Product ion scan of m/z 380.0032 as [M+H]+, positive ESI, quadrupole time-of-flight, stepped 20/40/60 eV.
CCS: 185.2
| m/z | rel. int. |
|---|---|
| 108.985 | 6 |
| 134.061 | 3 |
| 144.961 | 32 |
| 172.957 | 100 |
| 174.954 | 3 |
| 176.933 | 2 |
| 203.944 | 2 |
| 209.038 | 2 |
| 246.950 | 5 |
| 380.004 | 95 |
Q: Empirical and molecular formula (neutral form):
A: C16H11Cl2N3O2S
Q: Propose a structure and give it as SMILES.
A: COc1ccc(-c2nsc(NC(=O)c3cc(Cl)ccc3Cl)n2)cc1
